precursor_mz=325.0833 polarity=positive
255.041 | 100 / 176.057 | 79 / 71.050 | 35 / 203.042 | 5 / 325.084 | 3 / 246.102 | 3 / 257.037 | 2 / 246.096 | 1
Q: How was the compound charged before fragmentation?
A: [M+H]+
Q: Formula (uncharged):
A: C12H15F3N2O3S
Q: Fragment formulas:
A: 255.041 C8H10F3N2O2S+, 203.042 C8H6F3N2O+, 71.050 C4H7O+
Q: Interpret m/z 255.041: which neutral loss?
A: C4H6O
Q: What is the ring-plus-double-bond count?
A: 5
Q: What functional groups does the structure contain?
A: amide, aniline nitrogen, sulfonamide, benzene ring, trifluoromethyl
Q: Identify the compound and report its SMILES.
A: C(=O)(Nc1cc(C(F)(F)F)ccc1NS(C)(=O)=O)C(C)C
Q: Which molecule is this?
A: N-[2-methanesulfonamido-5-(trifluoromethyl)phenyl]-2-methylpropanamide
Q: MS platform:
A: Bruker timsTOF Pro 2
Q: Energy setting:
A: 20 eV
Q: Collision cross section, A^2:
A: 168.0
